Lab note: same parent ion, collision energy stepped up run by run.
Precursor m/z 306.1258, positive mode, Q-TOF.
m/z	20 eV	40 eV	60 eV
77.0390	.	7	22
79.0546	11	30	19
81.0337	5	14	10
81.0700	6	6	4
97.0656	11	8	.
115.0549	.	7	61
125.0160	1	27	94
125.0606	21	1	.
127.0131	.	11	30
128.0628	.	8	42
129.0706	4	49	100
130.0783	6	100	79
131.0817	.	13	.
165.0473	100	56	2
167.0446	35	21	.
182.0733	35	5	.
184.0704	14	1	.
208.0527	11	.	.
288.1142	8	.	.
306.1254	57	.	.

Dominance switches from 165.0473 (C10H10Cl+) to 129.0706 (C10H9+) across the collision energy range.
adduct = [M+H]+
formula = C17H20ClNO2
smiles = O=C(NC(c1ccc(Cl)cc1)C1CC1)C1CC2CCC1O2
